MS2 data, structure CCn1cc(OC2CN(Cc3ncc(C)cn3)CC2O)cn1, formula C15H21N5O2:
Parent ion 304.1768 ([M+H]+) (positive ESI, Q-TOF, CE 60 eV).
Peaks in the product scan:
strong (>30%): 80.0499 [C5H6N+] 107.0612 [C6H7N2+] 108.0689 [C6H8N2+] 136.0875 [C7H10N3+]
medium (5-30%): 82.0655 [C5H8N+] 95.0613 [C5H7N2+] 174.1033 [C10H12N3+] 176.1189 [C10H14N3+]
Ion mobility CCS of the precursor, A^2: 177.0
